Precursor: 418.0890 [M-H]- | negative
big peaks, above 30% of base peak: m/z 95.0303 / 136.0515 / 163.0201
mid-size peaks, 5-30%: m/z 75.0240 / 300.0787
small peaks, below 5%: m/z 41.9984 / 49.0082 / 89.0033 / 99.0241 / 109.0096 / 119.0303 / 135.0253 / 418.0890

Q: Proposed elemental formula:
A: C19H18FN3O5S
Q: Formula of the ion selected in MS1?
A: C19H17FN3O5S-
Q: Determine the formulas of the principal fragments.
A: 300.0787 C15H11FN3O3-; 163.0201 C9H4FO2-; 136.0515 C6H6N3O-; 119.0303 C8H4F-
Q: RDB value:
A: 12
Q: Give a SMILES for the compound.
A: Cc1nn(C2CCS(=O)(=O)C2)c(C)c1NC(=O)c1cc(=O)c2ccc(F)cc2o1
Q: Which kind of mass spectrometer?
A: Orbitrap ID-X, MSn scans merged into one pseudo-MS2
Q: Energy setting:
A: merged NCE 20/30/40/60
